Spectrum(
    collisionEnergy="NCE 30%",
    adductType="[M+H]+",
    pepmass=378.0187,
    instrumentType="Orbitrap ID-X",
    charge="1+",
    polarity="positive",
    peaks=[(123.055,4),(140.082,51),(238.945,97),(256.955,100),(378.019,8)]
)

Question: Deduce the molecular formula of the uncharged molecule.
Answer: C14H12BrN5O3
Question: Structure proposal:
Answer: O=C1CCC(c2noc(-c3cc(Br)cc4[nH]c(=O)[nH]c34)n2)CN1
